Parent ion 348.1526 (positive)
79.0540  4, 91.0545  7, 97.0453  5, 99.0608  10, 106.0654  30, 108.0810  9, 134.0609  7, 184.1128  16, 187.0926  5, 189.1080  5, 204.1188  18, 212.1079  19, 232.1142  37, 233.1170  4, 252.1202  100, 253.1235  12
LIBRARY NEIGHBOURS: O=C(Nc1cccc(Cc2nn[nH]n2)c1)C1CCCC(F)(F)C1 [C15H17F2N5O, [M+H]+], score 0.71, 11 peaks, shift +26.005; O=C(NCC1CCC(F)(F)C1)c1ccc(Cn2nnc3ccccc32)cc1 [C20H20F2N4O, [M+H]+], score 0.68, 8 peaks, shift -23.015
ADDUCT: [M+H]+
NEUTRAL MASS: 347.1445
CANDIDATE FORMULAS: C21H21N3S (-0.9 ppm), C12H27ClFN3O3S (+2.2 ppm), C18H19F2N3O2 (+2.3 ppm), C11H27FN3O4PS (+2.7 ppm), C14H26N3O3PS (+6.0 ppm); 61 CHNOPSFCl formulas within 10 ppm
FORMULA: C18H19F2N3O2
FRAGMENTS: 252.1202 C14H16F2NO+, 204.1188 C13H15FN+, 106.0654 C7H8N+
SMILES: O=C(Nc1cccc(Cn2cccnc2=O)c1)C1CCCC(F)(F)C1
INSTRUMENT: Bruker timsTOF Pro 2
COLLISION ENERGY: 40 eV
CCS: 188.1
